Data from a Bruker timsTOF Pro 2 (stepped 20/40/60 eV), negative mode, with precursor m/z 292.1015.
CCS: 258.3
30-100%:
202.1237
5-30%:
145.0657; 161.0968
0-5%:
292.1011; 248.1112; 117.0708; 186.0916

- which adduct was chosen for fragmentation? [M-H]-
- State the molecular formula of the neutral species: C15H19NO3S
- Putative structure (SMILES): C(=O)(O)C1(NC(=O)CCc2cccc(C)c2)CCSC1
